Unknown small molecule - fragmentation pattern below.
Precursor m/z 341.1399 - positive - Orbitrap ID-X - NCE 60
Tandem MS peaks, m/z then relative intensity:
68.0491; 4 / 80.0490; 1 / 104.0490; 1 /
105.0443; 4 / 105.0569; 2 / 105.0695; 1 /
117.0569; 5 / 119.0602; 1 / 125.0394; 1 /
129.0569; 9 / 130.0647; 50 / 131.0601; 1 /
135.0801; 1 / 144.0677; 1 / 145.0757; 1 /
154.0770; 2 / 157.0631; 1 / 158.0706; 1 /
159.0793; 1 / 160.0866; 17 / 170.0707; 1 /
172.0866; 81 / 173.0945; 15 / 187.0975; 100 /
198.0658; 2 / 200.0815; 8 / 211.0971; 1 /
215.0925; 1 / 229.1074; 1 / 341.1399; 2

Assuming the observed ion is [M+H]+, M is 341.1399 - 1.0073 = 340.1326 Da.
Accurate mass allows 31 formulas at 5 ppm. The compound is C18H17FN4O2 (-2.7 ppm, 12 rings plus double bonds).
Interpreting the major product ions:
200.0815 C11H10N3O+, loss of C7H8FNO
187.0975 C10H11N4+, loss of C8H7FO2
173.0945 C10H11N3+, loss of C8H7FNO2
172.0866 C10H10N3+, loss of C8H8FNO2
160.0866 C9H10N3+, loss of C9H8FNO2
Annotation: Cn1nc(-c2ccccn2)cc1CNC(=O)COc1ccccc1F, C18H17FN4O2
